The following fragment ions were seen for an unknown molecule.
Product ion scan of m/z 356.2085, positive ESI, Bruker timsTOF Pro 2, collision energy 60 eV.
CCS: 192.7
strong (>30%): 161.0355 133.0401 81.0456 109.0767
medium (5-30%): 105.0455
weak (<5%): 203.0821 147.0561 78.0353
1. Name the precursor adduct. [M+H]+
2. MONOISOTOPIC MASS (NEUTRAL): 355.2008
3. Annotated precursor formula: C19H26N5O2+
4. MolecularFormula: C19H25N5O2
5. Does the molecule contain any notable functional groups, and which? amide, benzene ring, imidazole, pyrazole
6. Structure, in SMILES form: CCN(Cc1cnn(CC)c1)C(=O)c1ccc2[nH]c(=O)n(C(C)C)c2c1
